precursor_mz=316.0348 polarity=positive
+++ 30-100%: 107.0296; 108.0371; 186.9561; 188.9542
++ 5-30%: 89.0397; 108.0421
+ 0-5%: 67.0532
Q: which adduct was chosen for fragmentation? [M+H]+
Based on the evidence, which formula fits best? C13H15BrFNO2
Assigned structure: O=C(NCc1ccc(Br)c(F)c1)C1CCOCC1
Which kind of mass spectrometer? Bruker timsTOF Pro 2
Energy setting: 60 eV
CCS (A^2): 165.0
